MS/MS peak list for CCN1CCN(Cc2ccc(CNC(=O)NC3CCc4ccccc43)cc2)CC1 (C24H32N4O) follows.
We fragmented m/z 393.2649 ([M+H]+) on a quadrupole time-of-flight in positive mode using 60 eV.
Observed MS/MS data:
peak_mz: [77.039, 84.081, 91.054, 93.070, 103.055, 113.107, 115.055, 117.070, 119.049, 120.081, 146.061]
y: [4, 2, 20, 14, 2, 2, 18, 100, 6, 16, 20]
CCS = 192.3
